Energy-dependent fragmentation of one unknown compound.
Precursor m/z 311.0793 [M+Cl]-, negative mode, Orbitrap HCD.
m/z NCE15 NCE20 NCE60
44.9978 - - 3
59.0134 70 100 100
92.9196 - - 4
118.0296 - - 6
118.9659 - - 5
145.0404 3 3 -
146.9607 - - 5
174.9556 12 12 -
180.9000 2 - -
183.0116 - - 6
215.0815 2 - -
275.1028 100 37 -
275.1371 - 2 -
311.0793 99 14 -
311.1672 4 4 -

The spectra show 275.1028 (C14H15N2O4-) as the strongest signal at low energy, with 59.0134 (C2H3O2-) taking its place at high energy.
Assign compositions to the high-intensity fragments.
275.1028 C14H15N2O4-, 59.0134 C2H3O2-
Write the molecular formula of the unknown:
C14H16N2O4
Which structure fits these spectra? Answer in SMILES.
CC(=O)N(O)C1c2cc(C#N)ccc2OC(C)(C)C1O
